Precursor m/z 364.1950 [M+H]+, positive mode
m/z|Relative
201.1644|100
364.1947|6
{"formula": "C20H29NO3S", "fragments": "201.1644 C15H21+", "rdbe": "7", "smiles": "CC(C)(C)c1ccc(C2(C(=O)NC3CCS(=O)(=O)C3)CCCC2)cc1", "name": "1-(4-tert-butylphenyl)-N-(1,1-dioxo-1lambda6-thiolan-3-yl)cyclopentane-1-carboxamide", "instrument": "Bruker timsTOF Pro 2", "collision_energy": "20 eV", "ccs": "194.0"}
